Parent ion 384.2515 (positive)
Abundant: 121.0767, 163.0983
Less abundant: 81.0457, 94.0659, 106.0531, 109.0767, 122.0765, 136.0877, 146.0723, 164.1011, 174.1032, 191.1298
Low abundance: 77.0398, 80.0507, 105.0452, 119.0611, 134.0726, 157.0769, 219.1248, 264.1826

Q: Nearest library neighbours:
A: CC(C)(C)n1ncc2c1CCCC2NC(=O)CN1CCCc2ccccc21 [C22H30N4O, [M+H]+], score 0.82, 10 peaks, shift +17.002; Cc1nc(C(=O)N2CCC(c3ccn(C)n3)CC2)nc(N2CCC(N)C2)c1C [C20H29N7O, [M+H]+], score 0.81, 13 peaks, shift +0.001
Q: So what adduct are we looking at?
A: [M+H]+
Q: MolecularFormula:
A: C20H29N7O
Q: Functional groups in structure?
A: amide, secondary amine, pyrrolidine, pyrazole, pyrimidine
Q: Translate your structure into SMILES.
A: Cc1nc(C(=O)N(C)C)nc(N2CCC(NC3CCCn4nccc43)C2)c1C
Q: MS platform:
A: Bruker timsTOF Pro 2
Q: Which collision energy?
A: 60 eV
Q: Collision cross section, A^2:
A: 189.7
